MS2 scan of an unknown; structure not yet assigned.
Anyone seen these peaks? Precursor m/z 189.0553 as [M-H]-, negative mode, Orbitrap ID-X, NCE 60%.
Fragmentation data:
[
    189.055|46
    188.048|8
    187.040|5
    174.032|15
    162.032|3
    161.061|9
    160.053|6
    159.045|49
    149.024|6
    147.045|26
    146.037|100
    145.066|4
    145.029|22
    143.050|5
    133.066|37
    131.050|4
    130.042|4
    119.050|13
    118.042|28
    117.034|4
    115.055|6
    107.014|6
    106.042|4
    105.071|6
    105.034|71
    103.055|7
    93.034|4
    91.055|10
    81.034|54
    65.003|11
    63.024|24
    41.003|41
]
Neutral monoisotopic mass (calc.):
190.0630
Peak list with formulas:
159.045 C10H7O2-, 146.037 C9H6O2-, 133.066 C9H9O-
Q: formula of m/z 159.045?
C10H7O2-
Which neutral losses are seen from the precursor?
CH2O (formaldehyde) to 159.045
Which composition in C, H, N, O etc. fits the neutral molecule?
C11H10O3
SMILES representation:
Cc1cc2c(C)cc(O)cc2c(=O)o1
Which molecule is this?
7-Hydroxy-3,5-dimethyl-1H-isochromen-1-one
